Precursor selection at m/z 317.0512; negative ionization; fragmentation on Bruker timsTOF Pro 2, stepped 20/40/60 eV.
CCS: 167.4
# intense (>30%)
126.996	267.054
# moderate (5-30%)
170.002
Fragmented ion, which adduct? [M-H]-. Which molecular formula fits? C13H13ClF2N2O3. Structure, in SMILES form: O=C1CCC(NC(=O)c2cc(Cl)ccc2OC(F)F)CN1.
